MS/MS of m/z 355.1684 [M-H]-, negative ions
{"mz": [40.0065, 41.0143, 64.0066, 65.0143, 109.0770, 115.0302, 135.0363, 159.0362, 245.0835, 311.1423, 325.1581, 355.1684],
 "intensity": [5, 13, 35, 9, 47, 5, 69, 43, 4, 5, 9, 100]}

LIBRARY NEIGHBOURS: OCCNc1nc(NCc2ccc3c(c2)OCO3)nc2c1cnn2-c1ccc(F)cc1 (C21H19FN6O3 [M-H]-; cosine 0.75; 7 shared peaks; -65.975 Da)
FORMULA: C18H21FN6O
FRAGMENTS: 325.1581 C17H18FN6-; 311.1423 C16H16FN6-
SMILES: OCCNc1nc(NC2CCCC2)nc2c1cnn2-c1ccc(F)cc1
INSTRUMENT: Orbitrap ID-X, MSn scans merged into one pseudo-MS2
COLLISION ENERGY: merged NCE 20/40/45/60
